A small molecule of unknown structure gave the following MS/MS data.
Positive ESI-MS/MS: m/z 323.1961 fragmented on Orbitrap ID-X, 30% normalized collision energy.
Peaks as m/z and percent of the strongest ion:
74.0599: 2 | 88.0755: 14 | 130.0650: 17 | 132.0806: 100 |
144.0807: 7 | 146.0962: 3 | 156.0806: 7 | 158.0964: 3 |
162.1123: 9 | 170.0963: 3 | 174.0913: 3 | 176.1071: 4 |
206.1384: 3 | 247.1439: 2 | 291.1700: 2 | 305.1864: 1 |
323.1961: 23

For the [M+H]+ case the neutral comes to 323.1961 - 1.0073 = 322.1888 Da.
Within 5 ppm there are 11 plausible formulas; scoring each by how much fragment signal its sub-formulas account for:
C17H26N2O4 -1.3 ppm, 94%
C18H27FN2S +2.9 ppm, 78%
C10H23FN8O3 +3.4 ppm, 24%
Under C17H26N2O4, m/z 88.0755 reads as C4H10NO+; under C18H27FN2S it has no valid formula.
Fragment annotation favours C17H26N2O4, with a -1.3 ppm error and RDBE of 6.
With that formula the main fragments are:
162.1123 C7H16NO3+, loss of C10H11NO
144.0807 C10H10N+, loss of C7H17NO4
132.0806 C9H10N+, loss of C8H17NO4
130.0650 C9H8N+, loss of C8H19NO4
88.0755 C4H10NO+, loss of C13H17NO3
Annotated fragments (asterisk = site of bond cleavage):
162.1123 *CN(CCO)CC(O)COC
144.0807 *C(*)Cn1ccc2ccccc21
132.0806 *Cn1ccc2ccccc21
130.0650 *Cn1ccc2ccccc21
It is 1-[(2-HYDROXY-3-METHOXYPROPYL)(2-HYDROXYETHYL)AMINO]-3-(1H-INDOL-1-YL)PROPAN-2-OL, C17H26N2O4; SMILES string COCC(O)CN(CCO)CC(O)Cn1ccc2ccccc21.
